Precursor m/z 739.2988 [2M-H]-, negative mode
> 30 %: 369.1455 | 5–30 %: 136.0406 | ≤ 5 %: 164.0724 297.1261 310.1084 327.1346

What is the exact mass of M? 370.1529. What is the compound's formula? C20H22N2O5. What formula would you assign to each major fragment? 369.1455 C20H21N2O5-, 136.0406 C7H6NO2-. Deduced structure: CCOc1ccccc1C(CC(=O)Nc1ccc(C(=O)O)cc1)NC(C)=O. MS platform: Bruker timsTOF Pro 2. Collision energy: 40 eV. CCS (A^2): 282.2.
